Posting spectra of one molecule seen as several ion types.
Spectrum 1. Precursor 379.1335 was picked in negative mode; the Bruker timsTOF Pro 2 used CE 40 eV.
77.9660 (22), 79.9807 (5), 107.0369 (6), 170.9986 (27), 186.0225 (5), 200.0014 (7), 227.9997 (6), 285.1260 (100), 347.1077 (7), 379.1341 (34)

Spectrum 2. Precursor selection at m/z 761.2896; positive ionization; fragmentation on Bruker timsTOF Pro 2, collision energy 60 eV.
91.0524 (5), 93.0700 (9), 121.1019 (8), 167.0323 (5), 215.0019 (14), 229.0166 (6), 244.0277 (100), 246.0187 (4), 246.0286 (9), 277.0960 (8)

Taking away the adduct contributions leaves 380.1408 from 379.1335 as [M-H]-, 380.1412 from 761.2896 as [2M+H]+.
formula: C18H24N2O5S
fragments: from the [M-H]- precursor, 347.1077 C17H19N2O4S-; 227.9997 C8H6NO5S-; 200.0014 C7H6NO4S-; 170.9986 C6H5NO3S-; 77.9660 NO2S-
name: 3-{1-cyclopropyl-2-azaspiro[3.3]heptane-2-carbonyl}-2,4-dimethoxybenzene-1-sulfonamide
smiles: COc1ccc(S(N)(=O)=O)c(OC)c1C(=O)N1CC2(CCC2)C1C1CC1
